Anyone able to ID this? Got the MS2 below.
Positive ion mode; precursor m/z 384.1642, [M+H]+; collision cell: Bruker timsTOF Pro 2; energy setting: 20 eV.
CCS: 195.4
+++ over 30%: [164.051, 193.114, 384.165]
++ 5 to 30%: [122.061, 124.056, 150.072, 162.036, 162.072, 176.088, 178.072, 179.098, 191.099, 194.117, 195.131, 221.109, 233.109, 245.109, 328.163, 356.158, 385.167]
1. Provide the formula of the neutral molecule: C20H19F2N5O
2. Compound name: 4-(2-fluorophenyl)-1-[1-(4-fluorophenyl)-1H-1,2,3-triazole-4-carbonyl]-2-methylpiperazine
3. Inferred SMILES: CC1CN(c2ccccc2F)CCN1C(=O)c1cn(-c2ccc(F)cc2)nn1
